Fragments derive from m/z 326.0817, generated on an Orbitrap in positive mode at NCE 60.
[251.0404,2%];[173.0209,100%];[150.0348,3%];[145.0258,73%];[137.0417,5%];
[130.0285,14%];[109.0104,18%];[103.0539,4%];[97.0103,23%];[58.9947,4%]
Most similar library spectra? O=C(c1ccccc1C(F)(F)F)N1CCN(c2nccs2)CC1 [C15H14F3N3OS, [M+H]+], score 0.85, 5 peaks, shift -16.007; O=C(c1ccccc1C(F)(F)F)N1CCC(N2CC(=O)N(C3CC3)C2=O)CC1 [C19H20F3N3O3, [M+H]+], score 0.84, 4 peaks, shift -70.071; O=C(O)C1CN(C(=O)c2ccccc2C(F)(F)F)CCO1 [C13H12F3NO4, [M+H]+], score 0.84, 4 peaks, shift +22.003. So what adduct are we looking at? [M+H]+. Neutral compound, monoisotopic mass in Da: 325.0748. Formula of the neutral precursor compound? C16H14F3NOS. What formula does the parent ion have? C16H15F3NOS+. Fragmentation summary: 173.0209 C8H4F3O+; 145.0258 C7H4F3+; 130.0285 C8H4NO+; 109.0104 C6H5S+; 97.0103 C5H5S+. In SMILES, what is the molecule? c1ccc(C2(CNC(=O)c3ccccc3C(F)(F)F)CC2)s1.
